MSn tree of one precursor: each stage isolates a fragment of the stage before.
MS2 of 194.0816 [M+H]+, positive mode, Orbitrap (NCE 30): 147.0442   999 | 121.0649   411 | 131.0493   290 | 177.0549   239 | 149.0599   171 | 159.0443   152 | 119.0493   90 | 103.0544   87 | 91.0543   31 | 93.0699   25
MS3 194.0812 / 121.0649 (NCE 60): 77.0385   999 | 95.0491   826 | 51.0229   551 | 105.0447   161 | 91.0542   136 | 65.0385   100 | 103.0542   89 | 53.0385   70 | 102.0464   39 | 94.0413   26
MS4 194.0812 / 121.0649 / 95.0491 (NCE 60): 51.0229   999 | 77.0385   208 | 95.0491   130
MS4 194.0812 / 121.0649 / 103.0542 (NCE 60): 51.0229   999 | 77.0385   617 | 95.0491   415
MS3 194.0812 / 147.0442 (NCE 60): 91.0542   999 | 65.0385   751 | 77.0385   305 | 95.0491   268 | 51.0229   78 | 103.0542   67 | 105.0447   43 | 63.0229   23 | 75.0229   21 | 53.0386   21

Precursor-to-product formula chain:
C10H12NO3+, minus C2H3NO2 gives C8H9O+, minus C2H2 gives C6H7O+
C10H12NO3+, minus C2H3NO2 gives C8H9O+, minus H2O gives C8H7+
C10H12NO3+, minus CH5NO gives C9H7O2+
Q: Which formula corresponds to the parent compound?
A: C10H11NO3
Q: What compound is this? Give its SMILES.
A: NC1(C(=O)O)CCOc2ccccc21
